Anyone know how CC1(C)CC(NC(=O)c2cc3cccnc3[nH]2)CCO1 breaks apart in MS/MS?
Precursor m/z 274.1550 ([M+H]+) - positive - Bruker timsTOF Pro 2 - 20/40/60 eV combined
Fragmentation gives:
m/z | I
:--- | :---
145.0404 | 1.000
117.0454 | 0.387
162.0667 | 0.305
274.1561 | 0.238
218.0935 | 0.121
90.0343 | 0.112
